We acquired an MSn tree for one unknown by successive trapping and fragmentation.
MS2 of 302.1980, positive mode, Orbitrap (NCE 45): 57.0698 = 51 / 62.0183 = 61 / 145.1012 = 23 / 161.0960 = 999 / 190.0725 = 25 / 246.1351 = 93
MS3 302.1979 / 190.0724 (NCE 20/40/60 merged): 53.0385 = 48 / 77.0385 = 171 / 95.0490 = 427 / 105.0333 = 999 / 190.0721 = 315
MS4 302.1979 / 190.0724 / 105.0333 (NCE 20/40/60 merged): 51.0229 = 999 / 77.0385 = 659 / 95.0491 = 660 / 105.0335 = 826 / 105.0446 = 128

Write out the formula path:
C16H24N5O+, minus C8H16 gives C8H8N5O+, minus CH3N5 gives C7H5O+
{"adduct": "[M+H]+", "formula": "C16H23N5O", "smiles": "C(C)CCn1nnc(NC(=O)c2ccc(C(C)(C)C)cc2)n1", "name": "4-tert-butyl-N-(2-butyl-2H-tetrazol-5-yl)benzamide"}
